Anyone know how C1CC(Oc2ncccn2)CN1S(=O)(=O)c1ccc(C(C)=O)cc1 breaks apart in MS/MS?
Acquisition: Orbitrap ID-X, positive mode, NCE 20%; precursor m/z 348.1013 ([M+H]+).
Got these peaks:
> 97.039 = 64 (C4H5N2O+)
> 147.055 = 2 (C8H7N2O+)
> 183.011 = 13 (C8H7O3S+)
> 252.069 = 100 (C12H14NO3S+)
> 348.101 = 8 (C16H18N3O4S+)
